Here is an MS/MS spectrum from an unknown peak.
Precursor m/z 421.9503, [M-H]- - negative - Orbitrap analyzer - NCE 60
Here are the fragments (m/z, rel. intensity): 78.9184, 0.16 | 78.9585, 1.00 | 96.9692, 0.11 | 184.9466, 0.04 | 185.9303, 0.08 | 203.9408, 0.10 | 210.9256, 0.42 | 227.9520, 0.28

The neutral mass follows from [M-H]- as 421.9503 + 1.0073 = 422.9576 Da.
Allowing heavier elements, C10H11BrN5O7P fits at -0.9 ppm (RDBE 8).
Can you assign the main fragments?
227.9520 C5H3BrN5O-, loss of C5H7O6P
210.9256 C5BrN4O-, loss of C5H10NO6P
184.9466 C4H2BrN4-, loss of C6H8NO7P
96.9692 H2O4P-, loss of C10H8BrN5O3; dihydrogen phosphate
78.9585 O3P-, loss of C10H10BrN5O4; metaphosphate
78.9184 Br-, loss of C10H10N5O7P; bromide
Best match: C1OP(=O)(O)OC2C1OC(n1c(Br)nc3c(=O)nc(N)[nH]c31)C2O [C10H11BrN5O7P]
State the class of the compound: Cyclic purine nucleotides
